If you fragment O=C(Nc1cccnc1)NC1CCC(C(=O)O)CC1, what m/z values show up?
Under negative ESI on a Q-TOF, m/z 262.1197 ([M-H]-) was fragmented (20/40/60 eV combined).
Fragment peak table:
• [262.120,22]
• [168.066,28]
• [125.060,15]
• [93.046,100]
Collision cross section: 164.6
